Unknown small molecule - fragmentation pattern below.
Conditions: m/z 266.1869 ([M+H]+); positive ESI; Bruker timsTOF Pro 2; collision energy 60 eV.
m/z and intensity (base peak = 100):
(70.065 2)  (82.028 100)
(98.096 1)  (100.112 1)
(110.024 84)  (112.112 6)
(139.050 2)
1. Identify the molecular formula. C14H23N3O2
2. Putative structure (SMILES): Cc1cc(C(=O)NCCCN2CCC(C)CC2)on1
3. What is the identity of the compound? 3-methyl-N-[3-(4-methylpiperidin-1-yl)propyl]-1,2-oxazole-5-carboxamide
